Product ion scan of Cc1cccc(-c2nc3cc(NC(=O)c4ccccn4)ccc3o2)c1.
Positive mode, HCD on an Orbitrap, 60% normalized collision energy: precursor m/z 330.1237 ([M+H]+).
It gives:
80.049|0.35;96.044|0.03;105.069|0.03;106.028|0.02;134.023|0.07
251.081|1.00
